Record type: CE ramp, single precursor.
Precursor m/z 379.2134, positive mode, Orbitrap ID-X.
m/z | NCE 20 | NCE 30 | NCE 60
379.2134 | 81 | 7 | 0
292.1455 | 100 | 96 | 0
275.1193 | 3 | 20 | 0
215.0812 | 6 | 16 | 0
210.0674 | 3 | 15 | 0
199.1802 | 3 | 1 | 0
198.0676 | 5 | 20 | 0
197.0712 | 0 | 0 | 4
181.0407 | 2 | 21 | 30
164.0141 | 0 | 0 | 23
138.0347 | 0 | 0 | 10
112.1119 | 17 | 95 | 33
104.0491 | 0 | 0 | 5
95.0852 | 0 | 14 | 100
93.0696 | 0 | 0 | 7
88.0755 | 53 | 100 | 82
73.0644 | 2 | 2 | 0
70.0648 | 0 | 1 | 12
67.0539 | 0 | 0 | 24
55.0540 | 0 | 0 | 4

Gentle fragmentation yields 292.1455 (C15H19FN3O2+) as the main ion, while stronger fragmentation makes 95.0852 (C7H11+) the main ion.
{"adduct": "[M+H]+", "fragments": "292.1455 C15H19FN3O2+, 275.1193 C15H16FN2O2+, 210.0674 C9H9FN3O2+, 198.0676 C8H9FN3O2+, 181.0407 C8H6FN2O2+, 164.0141 C8H3FNO2+, 138.0347 C7H5FNO+, 112.1119 C7H14N+", "formula": "C19H27FN4O3", "smiles": "C1CN(C2(CNC(=O)Nc3cc(C(N)=O)ccc3F)CCCCC2)CCO1"}
